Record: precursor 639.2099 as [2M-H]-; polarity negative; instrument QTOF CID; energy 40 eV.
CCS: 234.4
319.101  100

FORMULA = C15H14F2N4O2
PRECURSOR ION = C30H27F4N8O4-
GROUPS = amide, benzene ring, pyrrolidine, imidazole
SMILES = NC(=O)C12CC(CN1C(=O)c1ccc3[nH]c(C(F)F)nc3c1)C2
